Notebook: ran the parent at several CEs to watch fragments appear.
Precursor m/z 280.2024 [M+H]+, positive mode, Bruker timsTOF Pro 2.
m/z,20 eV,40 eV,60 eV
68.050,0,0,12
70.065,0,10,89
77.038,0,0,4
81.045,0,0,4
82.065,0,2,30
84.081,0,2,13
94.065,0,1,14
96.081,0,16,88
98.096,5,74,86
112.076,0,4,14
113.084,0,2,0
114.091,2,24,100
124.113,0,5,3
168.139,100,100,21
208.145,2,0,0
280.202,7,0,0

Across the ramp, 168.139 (C10H18NO+) is the base peak at the low end and 114.091 (C6H12NO+) at the high end.
Fragments: 168.139 C10H18NO+; 114.091 C6H12NO+; 112.076 C6H10NO+; 98.096 C6H12N+; 96.081 C6H10N+; 94.065 C6H8N+; 84.081 C5H10N+; 82.065 C5H8N+
Formula: C15H25N3O2
Smiles: CC(C)c1nc(C2CCCN2CCOCC2CC2)no1
